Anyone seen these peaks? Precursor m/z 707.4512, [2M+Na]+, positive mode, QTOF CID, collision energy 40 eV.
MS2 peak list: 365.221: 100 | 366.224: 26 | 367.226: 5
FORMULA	C21H30N2O2
